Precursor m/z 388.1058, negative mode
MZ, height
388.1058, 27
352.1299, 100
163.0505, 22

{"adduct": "[M+Cl]-", "candidate_formulas": "C11H24Cl2F3N5 (+0.9 ppm), C15H23F3NO3P (-1.0 ppm), C11H23N5O6S (-1.4 ppm), C10H18F3N9S (+1.7 ppm), C19H19N3O4 (-3.3 ppm); 34 CHNOPSFCl formulas within 5 ppm", "formula": "C19H19N3O4", "fragments": "352.1299 C19H18N3O4-; 163.0505 C8H7N2O2-", "smiles": "COc1cccc(N2CC(NC(=O)c3cccc(C(N)=O)c3)CC2=O)c1", "instrument": "Orbitrap ID-X", "collision_energy": "20% (normalized)"}
